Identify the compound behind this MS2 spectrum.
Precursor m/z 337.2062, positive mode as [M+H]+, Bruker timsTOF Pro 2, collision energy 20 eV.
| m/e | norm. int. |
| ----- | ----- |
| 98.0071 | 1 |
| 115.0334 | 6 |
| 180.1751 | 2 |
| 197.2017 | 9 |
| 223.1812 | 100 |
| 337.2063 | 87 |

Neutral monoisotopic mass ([M+H]+): 337.2062 - 1.0073 = 336.1989 Da
Formula: C17H28N4OS, +1.6 ppm, RDBE 6 (one of 24 candidates at 10 ppm).
Fragment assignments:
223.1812 C13H23N2O+, loss of C4H6N2S
197.2017 C12H25N2+, loss of C5H4N2OS
115.0334 C4H7N2S+, loss of C13H22N2O
The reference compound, O=C(NCc1cscn1)NC1CCN(CC2CCCCC2)CC1, has the formula C17H28N4OS.
